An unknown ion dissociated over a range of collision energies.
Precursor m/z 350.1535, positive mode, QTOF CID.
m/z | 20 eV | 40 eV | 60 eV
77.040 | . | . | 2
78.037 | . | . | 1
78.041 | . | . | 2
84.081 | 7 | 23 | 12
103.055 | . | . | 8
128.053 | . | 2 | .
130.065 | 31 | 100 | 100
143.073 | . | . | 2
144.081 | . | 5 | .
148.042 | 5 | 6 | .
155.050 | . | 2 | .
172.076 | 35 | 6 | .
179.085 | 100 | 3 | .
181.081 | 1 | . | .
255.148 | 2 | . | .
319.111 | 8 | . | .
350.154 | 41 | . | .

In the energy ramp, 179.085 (C6H15N2O2S+) starts as the base peak and 130.065 (C9H8N+) ends as it.
{"adduct": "[M+H]+", "fragments": "179.085 C6H15N2O2S+; 172.076 C11H10NO+; 130.065 C9H8N+; 84.081 C5H10N+", "formula": "C17H23N3O3S", "smiles": "CNS(=O)(=O)C1CCCN(C(=O)CCc2ccc3[nH]ccc3c2)C1"}
